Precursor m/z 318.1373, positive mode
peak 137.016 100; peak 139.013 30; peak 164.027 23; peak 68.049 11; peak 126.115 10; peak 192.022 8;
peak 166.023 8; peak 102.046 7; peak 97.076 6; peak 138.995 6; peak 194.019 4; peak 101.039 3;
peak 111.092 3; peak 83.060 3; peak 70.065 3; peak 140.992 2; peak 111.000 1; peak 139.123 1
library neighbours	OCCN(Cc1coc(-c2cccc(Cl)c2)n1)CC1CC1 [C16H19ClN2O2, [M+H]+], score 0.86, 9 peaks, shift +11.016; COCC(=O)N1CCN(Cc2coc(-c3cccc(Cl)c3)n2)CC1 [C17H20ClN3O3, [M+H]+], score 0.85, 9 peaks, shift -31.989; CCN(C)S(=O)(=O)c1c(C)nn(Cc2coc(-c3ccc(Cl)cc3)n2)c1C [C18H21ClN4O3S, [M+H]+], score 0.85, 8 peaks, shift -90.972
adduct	[M+H]+
neutral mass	317.1295
candidate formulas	C14H23NO5S (+1.0 ppm), C17H20ClN3O (+1.7 ppm), C12H20FN5O2S (-6.8 ppm), C12H22F3NO3S (+8.7 ppm), C20H16FN3 (-8.8 ppm); 42 CHNOPSFCl formulas within 10 ppm
formula	C17H20ClN3O
precursor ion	C17H21ClN3O+
diagnostic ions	70.065 = pyrrolinium (proline/pyrrolidine immonium)
smiles	Clc1cccc(-c2nc(CN(C3CC3)C3CCNC3)co2)c1
instrument	Bruker timsTOF Pro 2
collision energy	40 eV
ccs	175.3
